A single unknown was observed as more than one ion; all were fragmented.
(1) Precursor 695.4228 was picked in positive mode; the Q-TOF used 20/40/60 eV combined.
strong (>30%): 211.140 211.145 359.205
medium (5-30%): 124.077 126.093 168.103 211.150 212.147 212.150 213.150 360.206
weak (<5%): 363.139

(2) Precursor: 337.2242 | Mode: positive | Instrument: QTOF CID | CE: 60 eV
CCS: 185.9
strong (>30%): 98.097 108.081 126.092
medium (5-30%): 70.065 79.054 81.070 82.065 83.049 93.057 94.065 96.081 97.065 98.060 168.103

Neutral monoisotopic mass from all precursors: 336.2168 from 695.4228 as [2M+Na]+; 336.2169 from 337.2242 as [M+H]+.
State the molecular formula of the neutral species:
C17H28N4O3
Assigned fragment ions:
from the [M+H]+ precursor, 126.092 C7H12NO+, 108.081 C7H10N+, 98.097 C6H12N+, 83.049 C5H7O+, 70.065 C4H8N+
Structure, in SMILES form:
CCCCc1nc(CN2CCC(C(O)C(=O)NC3CC3)CC2)no1
